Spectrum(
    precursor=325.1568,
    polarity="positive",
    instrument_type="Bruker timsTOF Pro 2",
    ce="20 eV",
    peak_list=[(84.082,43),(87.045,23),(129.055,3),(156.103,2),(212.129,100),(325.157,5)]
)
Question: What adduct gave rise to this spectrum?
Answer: [M+H]+
Question: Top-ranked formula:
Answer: C16H21FN2O4
Question: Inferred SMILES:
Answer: O=C(CC1OCCCO1)N1CCCC(Oc2ncccc2F)C1
